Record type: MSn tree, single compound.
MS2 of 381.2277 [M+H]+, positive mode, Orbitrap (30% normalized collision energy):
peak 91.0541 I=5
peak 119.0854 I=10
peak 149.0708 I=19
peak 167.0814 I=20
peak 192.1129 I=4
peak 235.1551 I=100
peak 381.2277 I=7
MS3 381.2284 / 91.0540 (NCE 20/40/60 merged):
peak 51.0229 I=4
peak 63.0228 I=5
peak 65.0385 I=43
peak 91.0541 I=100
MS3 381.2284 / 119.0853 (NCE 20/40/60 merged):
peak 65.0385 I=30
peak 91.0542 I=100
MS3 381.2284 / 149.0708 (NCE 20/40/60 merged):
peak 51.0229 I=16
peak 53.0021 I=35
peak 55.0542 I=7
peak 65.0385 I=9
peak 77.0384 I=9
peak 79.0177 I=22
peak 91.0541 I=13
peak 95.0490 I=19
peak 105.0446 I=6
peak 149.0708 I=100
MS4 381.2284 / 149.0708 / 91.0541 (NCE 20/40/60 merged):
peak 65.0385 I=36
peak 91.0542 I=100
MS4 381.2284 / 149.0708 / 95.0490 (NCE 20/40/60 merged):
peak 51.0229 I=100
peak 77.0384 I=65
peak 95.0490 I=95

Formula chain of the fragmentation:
C22H29N4O2+, minus C15H22N4O2 gives C7H7+
C22H29N4O2+, minus C13H18N4O2 gives C9H11+
C22H29N4O2+, minus C14H20N2O gives C8H9N2O+, minus CH2N2O gives C7H7+
C22H29N4O2+, minus C14H20N2O gives C8H9N2O+, minus C2H2N2 gives C6H7O+
Q: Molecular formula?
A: C22H28N4O2
Q: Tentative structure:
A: O=C(c1cc2n(n1)CCCC2)N1CCN(C(=O)C(CC)c2ccccc2)CC1
